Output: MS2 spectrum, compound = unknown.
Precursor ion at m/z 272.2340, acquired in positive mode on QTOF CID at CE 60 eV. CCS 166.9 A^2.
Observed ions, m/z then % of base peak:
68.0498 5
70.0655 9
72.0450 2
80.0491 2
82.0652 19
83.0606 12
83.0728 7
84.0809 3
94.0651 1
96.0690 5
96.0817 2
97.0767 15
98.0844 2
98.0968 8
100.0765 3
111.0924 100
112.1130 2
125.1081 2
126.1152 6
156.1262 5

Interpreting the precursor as [M+H]+ gives M = 272.2340 - 1.0073, i.e. 271.2267 Da.
Only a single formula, C14H29N3O2, lies within 10 ppm of the measured mass (+2.8 ppm, RDBE 2).
Given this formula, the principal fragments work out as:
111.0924 C6H11N2+, loss of C8H19NO2
97.0767 C5H9N2+, loss of C9H21NO2
83.0606 C4H7N2+, loss of C10H23NO2
82.0652 C5H8N+, loss of C9H22N2O2
70.0655 C4H8N+, loss of C10H22N2O2
Hit: 3-[3-ethyl-4-(2-methoxyethyl)piperazin-1-yl]-N,N-dimethylpropanamide, C14H29N3O2, CCC1CN(CCC(=O)N(C)C)CCN1CCOC
